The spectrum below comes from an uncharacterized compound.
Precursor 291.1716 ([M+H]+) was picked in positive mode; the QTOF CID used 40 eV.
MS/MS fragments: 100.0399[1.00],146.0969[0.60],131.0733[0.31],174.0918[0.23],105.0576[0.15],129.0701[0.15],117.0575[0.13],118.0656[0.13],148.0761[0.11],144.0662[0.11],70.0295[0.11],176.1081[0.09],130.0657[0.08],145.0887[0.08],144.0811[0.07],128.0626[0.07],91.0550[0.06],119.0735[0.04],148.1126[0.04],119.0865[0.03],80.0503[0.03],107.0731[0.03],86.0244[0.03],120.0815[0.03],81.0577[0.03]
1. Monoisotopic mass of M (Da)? 290.1630
2. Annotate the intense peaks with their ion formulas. 174.0918 C11H12NO+; 146.0969 C10H12N+; 131.0733 C9H9N+; 105.0576 C7H7N+; 100.0399 C4H6NO2+
3. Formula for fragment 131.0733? C9H9N+
4. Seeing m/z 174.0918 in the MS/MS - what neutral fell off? C5H11NO2
5. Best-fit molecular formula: C16H22N2O3
6. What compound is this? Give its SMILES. COC1CN(C(=O)c2cc(C3CC3)[nH]c2C2CC2)CC1O
7. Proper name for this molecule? rac-(3R,4R)-1-(2,5-dicyclopropyl-1H-pyrrole-3-carbonyl)-4-methoxypyrrolidin-3-ol
